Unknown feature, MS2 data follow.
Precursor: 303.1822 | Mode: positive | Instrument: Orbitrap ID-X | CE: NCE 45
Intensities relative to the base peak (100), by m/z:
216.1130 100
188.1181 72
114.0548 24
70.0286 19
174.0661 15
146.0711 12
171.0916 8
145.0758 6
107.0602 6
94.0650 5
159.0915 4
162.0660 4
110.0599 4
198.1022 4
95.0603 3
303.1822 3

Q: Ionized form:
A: [M+H]+
Q: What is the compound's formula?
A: C16H22N4O2
Q: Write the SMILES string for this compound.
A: O=C(N1CCOCC1)N1CCC2CN(c3ccccn3)CC21
